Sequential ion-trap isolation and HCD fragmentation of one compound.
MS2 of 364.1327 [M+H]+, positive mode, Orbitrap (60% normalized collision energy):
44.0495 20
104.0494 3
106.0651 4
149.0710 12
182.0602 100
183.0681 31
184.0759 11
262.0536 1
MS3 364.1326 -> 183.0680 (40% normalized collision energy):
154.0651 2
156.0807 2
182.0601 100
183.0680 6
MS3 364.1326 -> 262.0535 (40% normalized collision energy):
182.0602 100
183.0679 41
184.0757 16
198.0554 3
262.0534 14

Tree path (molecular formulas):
C17H22N3O4S+ -(C4H10N2O)-> C13H12NO3S+
FORMULA: C17H21N3O4S
SMILES: CC(N)CC(=O)NCc1cccnc1Oc1cccc(S(C)(=O)=O)c1
